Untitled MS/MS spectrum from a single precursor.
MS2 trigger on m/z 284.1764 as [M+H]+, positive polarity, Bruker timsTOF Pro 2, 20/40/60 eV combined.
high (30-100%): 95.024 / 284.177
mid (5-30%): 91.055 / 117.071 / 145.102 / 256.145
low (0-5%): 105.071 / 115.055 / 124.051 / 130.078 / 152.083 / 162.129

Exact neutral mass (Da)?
283.1685
Proposed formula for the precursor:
C17H22N3O+
Base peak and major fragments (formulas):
256.145 C15H18N3O+, 95.024 C4H3N2O+, 91.055 C7H7+
Q: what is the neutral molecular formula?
C17H21N3O
Enter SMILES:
CCn1nccc1C(=O)N1CC(CC)(c2ccccc2)C1
